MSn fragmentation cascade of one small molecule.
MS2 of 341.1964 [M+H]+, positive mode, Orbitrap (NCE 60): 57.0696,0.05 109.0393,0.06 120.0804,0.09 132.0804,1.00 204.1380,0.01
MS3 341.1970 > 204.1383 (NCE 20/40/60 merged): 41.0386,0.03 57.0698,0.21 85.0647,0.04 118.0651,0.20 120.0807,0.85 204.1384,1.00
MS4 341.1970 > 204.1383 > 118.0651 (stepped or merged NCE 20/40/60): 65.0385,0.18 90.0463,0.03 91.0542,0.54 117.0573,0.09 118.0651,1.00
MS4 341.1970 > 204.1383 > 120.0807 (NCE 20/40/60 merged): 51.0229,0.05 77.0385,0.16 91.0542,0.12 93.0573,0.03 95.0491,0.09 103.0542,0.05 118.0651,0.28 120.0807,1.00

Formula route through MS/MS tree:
C19H25N4O2+ -(C6H7N3O)-> C13H18NO+ -(C5H10O)-> C8H8N+
C19H25N4O2+ -(C6H7N3O)-> C13H18NO+ -(C5H8O)-> C8H10N+
Formula	C19H24N4O2
Name	1-METHYL-N-{[1-(3-METHYLBUTANOYL)-2,3-DIHYDRO-1H-INDOL-5-YL]METHYL}-1H-PYRAZOLE-5-CARBOXAMIDE
Smiles	CC(C)CC(=O)N1CCc2cc(CNC(=O)c3ccnn3C)ccc21
